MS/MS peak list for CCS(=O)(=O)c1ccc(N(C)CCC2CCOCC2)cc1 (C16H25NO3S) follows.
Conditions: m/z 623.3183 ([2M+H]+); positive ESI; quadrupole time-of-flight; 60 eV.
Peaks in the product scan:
93.068 [5] [C7H9+] 95.088 [5] 113.096 [100] [C7H13O+] 120.083 [5] 200.073 [5] [C9H14NO2S+]
Ion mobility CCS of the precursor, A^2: 259.8
